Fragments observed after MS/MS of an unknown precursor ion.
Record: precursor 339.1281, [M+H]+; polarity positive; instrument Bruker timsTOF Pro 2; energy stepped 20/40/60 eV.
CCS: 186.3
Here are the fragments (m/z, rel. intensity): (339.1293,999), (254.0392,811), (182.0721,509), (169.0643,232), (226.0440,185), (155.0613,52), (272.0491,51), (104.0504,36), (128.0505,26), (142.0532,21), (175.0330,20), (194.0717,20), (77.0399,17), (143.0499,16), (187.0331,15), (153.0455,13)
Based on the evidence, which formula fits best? C18H18N4OS. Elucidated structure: O=C(c1csc(-c2cnn(-c3ccccc3)c2)n1)N1CCCCC1.
